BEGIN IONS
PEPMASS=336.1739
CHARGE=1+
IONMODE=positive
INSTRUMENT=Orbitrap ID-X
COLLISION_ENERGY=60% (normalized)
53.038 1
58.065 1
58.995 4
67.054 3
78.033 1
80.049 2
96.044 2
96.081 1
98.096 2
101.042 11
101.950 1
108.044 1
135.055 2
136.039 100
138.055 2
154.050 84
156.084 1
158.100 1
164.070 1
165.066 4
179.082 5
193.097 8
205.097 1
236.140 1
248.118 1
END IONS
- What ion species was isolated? [M+H]+
- Which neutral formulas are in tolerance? C17H25N3O2S (-0.4 ppm), C15H27FNO4P (+1.3 ppm), C17H22F5N (-1.8 ppm), C12H25F4N3OS (+3.5 ppm); 16 CHNOPSFCl formulas within 5 ppm
- Best-fit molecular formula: C17H25N3O2S
- Sum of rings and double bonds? 7
- Which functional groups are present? amide; tertiary amine; thioether; pyridine
- Putative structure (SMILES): C1CCN(C2CCSCC2)CCN1C(=O)c1cccn(C)c1=O
